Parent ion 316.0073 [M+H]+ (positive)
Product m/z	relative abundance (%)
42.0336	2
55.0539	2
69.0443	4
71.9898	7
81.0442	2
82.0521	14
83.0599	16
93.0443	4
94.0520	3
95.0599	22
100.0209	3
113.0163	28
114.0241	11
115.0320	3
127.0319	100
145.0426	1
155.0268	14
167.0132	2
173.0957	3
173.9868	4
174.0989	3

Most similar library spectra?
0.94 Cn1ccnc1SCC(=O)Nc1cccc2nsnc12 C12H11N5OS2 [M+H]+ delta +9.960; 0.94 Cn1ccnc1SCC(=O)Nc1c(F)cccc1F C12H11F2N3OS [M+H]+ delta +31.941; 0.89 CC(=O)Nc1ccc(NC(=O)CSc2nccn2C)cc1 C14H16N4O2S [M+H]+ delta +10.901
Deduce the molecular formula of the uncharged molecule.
C12H11Cl2N3OS
Give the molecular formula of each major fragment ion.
127.0319 C5H7N2S+, 113.0163 C4H5N2S+, 83.0599 C4H7N2+
Best-matching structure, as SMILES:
Cn1ccnc1SCC(=O)Nc1cc(Cl)cc(Cl)c1
Instrument:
Orbitrap ID-X
CE:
NCE 60%
